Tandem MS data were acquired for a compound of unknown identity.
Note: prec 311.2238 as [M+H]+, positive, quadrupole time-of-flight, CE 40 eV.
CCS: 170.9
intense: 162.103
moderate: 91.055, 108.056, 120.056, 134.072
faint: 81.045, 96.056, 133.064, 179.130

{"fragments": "162.103 C9H12N3+; 134.072 C7H8N3+; 108.056 C5H6N3+", "formula": "C19H26N4", "rdbe": "9", "groups": "secondary amine, aniline nitrogen, benzene ring, piperidine", "smiles": "CC(C)(CNC1CCCN(c2cccnn2)C1)c1ccccc1"}
